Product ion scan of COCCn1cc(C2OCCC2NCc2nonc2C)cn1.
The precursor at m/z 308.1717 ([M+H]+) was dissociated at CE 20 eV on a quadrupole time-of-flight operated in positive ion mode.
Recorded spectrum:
strong (>30%): 182.093 [C8H12N3O2+] 224.140 [C11H18N3O2+] 251.151 308.172 [C14H22N5O3+]
medium (5-30%): 127.087 [C6H11N2O+] 139.087 [C7H11N2O+] 193.122 195.113 [C10H15N2O2+] 211.132 221.140 233.139 267.145 278.161 [C13H20N5O2+] 290.162 [C14H20N5O2+]
weak (<5%): 85.052 167.083 [C8H11N2O2+]
CCS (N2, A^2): 166.7
